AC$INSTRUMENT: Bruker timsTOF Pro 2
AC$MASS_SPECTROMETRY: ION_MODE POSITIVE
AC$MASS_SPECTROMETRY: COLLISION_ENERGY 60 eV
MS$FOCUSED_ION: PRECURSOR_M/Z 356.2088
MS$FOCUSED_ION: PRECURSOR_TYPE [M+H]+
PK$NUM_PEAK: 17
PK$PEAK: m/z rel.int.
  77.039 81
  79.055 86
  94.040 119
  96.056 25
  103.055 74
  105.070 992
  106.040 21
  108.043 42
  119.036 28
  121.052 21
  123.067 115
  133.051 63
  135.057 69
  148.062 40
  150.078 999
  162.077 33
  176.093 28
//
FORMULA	C19H25N5O2
GROUPS	alcohol, aniline nitrogen, benzene ring, imidazole, pyrimidine
SMILES	Cc1ccc(CC(C)N(C)c2ncnc3c2ncn3C(CO)CO)cc1
